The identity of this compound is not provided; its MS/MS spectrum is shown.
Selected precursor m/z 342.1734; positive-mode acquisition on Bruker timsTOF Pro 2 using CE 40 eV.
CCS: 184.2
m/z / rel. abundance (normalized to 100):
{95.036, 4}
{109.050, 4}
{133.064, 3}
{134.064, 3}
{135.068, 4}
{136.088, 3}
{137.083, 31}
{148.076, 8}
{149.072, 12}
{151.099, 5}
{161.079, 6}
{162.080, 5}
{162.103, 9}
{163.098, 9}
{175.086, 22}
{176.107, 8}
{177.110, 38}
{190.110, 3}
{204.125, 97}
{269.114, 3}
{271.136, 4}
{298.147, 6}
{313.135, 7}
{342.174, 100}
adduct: [M+H]+
neutral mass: 341.1652
formula: C18H20FN5O
rdbe: 11
smiles: n12ncnc1nc(CCC)cc2N1CCOC(c2cccc(F)c2)C1
